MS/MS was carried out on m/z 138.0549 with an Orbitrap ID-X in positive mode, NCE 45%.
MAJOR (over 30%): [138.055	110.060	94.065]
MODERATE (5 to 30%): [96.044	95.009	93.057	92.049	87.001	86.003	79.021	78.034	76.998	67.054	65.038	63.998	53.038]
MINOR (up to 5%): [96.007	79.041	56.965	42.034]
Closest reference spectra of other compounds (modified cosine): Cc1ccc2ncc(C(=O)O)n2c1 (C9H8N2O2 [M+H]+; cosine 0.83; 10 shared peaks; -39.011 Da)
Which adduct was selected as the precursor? [M]+
Provide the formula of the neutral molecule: C7H8NO2+
Write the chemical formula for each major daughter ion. 110.060 C6H8NO+, 96.044 C5H6NO+, 94.065 C6H8N+, 93.057 C6H7N+, 92.049 C6H6N+
Can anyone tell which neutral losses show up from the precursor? CO (carbon monoxide) to 110.060, CO2 (carbon dioxide) to 94.065, CH2O2 (formic acid (or H2O + CO)) to 92.049
Compound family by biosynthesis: Alkaloids / Nicotinic acid alkaloids
Best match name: Trigonelline
Tentative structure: C[n+]1cccc(C(=O)O)c1
List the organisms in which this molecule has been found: Coffea arabica, Schumanniophyton magnificum and 35 more
